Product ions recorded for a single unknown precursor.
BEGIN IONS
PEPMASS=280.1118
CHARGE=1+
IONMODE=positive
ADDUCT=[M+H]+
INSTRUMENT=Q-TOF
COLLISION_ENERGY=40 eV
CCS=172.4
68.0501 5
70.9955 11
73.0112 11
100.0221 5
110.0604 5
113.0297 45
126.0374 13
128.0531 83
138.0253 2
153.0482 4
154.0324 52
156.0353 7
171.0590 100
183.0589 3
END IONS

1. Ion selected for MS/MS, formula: C13H18N3O2S+
2. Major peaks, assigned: 171.0590 C7H11N2OS+, 154.0324 C7H8NOS+, 128.0531 C6H10NS+, 126.0374 C6H8NS+, 113.0297 C5H7NS+
3. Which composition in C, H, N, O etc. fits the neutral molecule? C13H17N3O2S
4. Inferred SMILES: CCc1nc(C)c(C(=O)NCc2c(C)noc2C)s1
